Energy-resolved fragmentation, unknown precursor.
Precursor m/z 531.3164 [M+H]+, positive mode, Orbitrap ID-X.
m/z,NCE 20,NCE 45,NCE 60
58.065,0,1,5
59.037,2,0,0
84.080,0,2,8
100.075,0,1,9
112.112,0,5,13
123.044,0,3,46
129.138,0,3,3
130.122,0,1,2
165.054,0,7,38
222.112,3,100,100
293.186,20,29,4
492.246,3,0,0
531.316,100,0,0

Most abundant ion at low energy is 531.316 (C28H43N4O6+); at high energy it is 222.112 (C12H16NO3+).
1. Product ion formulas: 293.186 C16H25N2O3+, 222.112 C12H16NO3+, 165.054 C9H9O3+, 123.044 C7H7O2+, 112.112 C7H14N+
2. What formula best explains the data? C28H42N4O6
3. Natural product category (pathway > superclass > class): Alkaloids; Ornithine alkaloids
4. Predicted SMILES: C(CCNCCCNC(=O)CCc1ccc(O)c(O)c1)CN(CCCN)C(=O)CCc1ccc(O)c(O)c1
5. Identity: Kukoamine B
6. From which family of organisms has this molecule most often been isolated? Solanaceae
